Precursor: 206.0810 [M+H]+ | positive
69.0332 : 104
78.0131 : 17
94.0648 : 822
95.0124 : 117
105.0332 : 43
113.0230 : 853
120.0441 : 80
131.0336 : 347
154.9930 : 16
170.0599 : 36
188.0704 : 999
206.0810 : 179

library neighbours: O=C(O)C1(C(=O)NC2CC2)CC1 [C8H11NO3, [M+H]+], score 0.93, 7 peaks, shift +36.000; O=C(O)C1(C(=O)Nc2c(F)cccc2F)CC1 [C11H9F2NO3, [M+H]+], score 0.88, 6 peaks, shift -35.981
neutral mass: 205.0739
candidate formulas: C9H13F2NS (+0.2 ppm), C11H11NO3 (-0.8 ppm), C6H12ClN5O (+3.3 ppm), C5H12N5O2P (+4.2 ppm)
formula: C11H11NO3
fragments: 188.0704 C11H10NO2+; 170.0599 C11H8NO+; 120.0441 C7H6NO+; 113.0230 C5H5O3+; 105.0332 C7H5O+; 95.0124 C5H3O2+; 94.0648 C6H8N+; 69.0332 C4H5O+
smiles: O=C(O)C1(C(=O)Nc2ccccc2)CC1
instrument: Orbitrap ID-X
collision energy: NCE 20
